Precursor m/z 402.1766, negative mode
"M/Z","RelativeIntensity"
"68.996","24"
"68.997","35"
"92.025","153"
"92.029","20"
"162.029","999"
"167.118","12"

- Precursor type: [M+HCOO]-
- Candidate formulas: C16H22F3N5O (+2.1 ppm), C18H28FNO3S (+2.8 ppm), C15H26F3NO5 (+5.9 ppm), C16H28ClN5S (+8.4 ppm), C15H30ClF2N3S (-9.3 ppm); 45 CHNOPSFCl formulas within 10 ppm
- Molecular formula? C16H22F3N5O
- Substructure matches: amide, secondary amine, piperidine, pyrimidine, trifluoromethyl
- Annotated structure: O=C(NCCNc1nccc(C(F)(F)F)n1)C1CC1C1CCNCC1
- Instrument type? Bruker timsTOF Pro 2
- Which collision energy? 60 eV
- Collision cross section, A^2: 195.5
